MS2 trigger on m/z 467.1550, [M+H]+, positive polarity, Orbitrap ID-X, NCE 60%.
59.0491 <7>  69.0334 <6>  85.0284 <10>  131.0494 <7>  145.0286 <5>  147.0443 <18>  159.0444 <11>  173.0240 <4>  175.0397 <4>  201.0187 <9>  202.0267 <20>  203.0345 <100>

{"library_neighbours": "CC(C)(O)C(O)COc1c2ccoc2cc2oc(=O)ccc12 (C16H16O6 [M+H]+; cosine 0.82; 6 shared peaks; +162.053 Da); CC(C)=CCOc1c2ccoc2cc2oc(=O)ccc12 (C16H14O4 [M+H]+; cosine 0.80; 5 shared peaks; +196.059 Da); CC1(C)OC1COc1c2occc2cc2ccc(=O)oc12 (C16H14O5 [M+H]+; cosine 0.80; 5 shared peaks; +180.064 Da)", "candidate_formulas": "C22H26O11 (+0.5 ppm), C23H25ClF2N2O4 (+1.4 ppm), C17H27ClN4O9 (+2.3 ppm); 165 CHNOPSFCl formulas within 5 ppm", "formula": "C22H26O11", "fragments": "203.0345 C11H7O4+, 202.0267 C11H6O4+, 201.0187 C11H5O4+, 173.0240 C10H5O3+, 159.0444 C10H7O2+, 85.0284 C4H5O2+, 69.0334 C4H5O+, 59.0491 C3H7O+", "groups": "alcohol; glycoside; benzene ring; furan", "smiles": "CC(C)(OC1OC(CO)C(O)C(O)C1O)C(O)COc1c2ccoc2cc2oc(=O)ccc12", "reported_from": "Prangos pabularia"}
